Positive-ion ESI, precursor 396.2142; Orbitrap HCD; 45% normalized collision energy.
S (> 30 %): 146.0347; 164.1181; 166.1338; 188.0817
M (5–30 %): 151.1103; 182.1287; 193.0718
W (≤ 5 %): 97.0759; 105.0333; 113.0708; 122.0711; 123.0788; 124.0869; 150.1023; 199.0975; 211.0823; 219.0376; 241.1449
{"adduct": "[M+H]+", "formula": "C20H25N7O2", "groups": "amide, lactam, pyridine, pyrazole", "smiles": "Cc1cc(N2CCCC(NC(=O)c3cnc4c(cnn4C(C)C)c3)C2=O)n(C)n1"}
